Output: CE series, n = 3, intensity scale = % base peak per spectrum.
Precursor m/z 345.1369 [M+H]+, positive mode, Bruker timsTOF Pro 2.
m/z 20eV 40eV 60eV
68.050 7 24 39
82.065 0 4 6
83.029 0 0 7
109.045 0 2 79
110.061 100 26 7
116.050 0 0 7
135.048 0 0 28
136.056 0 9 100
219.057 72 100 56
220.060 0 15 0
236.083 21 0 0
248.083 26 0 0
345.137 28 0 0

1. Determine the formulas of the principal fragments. 248.083 C12H11FN3O2+; 236.083 C11H11FN3O2+; 219.057 C11H8FN2O2+; 110.061 C6H8NO+; 109.045 C7H6F+; 68.050 C4H6N+
2. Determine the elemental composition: C17H17FN4O3
3. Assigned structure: Cc1cc(F)ccc1-n1cc(O)c(C(=O)NCc2c(C)noc2C)n1
